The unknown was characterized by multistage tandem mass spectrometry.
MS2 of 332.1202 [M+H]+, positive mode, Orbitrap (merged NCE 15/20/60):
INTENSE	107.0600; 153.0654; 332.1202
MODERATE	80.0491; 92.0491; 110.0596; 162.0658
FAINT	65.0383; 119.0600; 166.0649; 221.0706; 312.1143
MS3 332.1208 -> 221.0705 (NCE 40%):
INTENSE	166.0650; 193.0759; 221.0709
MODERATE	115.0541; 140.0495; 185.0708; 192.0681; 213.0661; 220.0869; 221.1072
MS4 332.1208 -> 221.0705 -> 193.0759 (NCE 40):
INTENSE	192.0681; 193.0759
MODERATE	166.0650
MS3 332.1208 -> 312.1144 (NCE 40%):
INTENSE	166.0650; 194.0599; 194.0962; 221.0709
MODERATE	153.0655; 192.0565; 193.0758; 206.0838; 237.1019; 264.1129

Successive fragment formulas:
C17H16F2N3O2+ -(FH)-> C17H15FN3O2+
1. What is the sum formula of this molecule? C17H15F2N3O2
2. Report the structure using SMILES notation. CC(NC(=O)c1ccc2cncn2c1)c1cccc(OC(F)F)c1
